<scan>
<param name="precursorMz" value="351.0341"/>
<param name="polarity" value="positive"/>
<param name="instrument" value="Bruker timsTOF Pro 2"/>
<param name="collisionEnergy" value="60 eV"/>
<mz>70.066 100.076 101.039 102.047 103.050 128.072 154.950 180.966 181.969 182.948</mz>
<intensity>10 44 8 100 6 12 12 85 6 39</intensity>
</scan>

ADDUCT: [M+H]+
FORMULA: C15H15BrN2O3
SMILES: O=C(O)C1CCCN1Cc1ncc(-c2ccccc2Br)o1
